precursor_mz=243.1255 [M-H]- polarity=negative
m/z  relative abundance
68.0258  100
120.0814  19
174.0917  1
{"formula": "C13H16N4O", "precursor_ion": "C13H15N4O-", "rdbe": "8", "name": "N-(3,5-dimethylphenyl)-2-(1H-1,2,4-triazol-1-yl)propanamide", "smiles": "Cc1cc(C)cc(NC(=O)C(C)n2cncn2)c1", "instrument": "Bruker timsTOF Pro 2", "collision_energy": "40 eV", "ccs": "162.0"}
